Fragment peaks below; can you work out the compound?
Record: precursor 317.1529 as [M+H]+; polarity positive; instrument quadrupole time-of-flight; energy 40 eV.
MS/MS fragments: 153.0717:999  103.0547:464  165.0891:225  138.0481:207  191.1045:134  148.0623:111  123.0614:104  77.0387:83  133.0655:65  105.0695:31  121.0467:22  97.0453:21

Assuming [M+H]+, subtracting the adduct gives 317.1529 - 1.0073 = 316.1456 Da for the neutral.
My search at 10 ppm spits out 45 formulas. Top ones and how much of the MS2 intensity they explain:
C12H18F2N6O2 -1.0 ppm, 100%
C13H22FN4O2P -2.6 ppm, 100%
C15H17FN6O +2.6 ppm, 100%
C14H21FN2O5 +6.9 ppm, 100%
The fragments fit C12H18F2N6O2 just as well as C15H17FN6O, but the true formula is C15H17FN6O (+2.6 ppm, RDBE 10).
Major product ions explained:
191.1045 C8H11N6+, loss of C7H7FO
153.0717 C9H10FO+, loss of C6H8N6
148.0623 C6H6N5+, loss of C9H12FNO
133.0655 C9H9O+, loss of C6H9FN6
123.0614 C8H8F+, loss of C7H10N6O
103.0547 C8H7+, loss of C7H11FN6O
77.0387 C6H5+, loss of C9H13FN6O; phenyl
Substructures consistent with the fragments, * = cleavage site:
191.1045 *C(C)Nc1nc(N)c2cnn(C)c2n1
153.0717 *C(C)c1c(F)cccc1OC
148.0623 *c1nc(N)c2cnn(C)c2n1
133.0655 *c1cccc(OC)c1C(*)C
In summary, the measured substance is Cn1ncc2c(N)nc(NC(C)c3c(F)cccc3OC)nc21, of composition C15H17FN6O.
This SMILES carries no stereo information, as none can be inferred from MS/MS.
